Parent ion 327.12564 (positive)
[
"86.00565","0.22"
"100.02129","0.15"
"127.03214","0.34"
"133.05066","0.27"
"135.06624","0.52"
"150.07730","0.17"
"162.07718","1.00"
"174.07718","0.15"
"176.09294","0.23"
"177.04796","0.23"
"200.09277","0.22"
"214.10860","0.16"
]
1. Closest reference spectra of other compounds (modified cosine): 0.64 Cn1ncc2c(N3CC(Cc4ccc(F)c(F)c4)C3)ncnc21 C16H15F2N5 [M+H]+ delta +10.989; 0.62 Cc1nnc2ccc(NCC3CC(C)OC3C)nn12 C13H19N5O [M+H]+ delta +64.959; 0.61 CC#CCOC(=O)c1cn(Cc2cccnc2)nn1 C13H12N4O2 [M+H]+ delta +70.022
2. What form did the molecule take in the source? [M]+
3. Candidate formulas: C13H19FN5O2P (+0.5 ppm), C15H17N7S (-1.3 ppm), C19H18FNO3 (-2.7 ppm), C10H21N3O9 (-4.9 ppm); 27 CHNOPSFCl formulas within 5 ppm
4. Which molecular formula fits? C15H17N7S
5. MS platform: Orbitrap ID-X
6. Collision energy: NCE 60
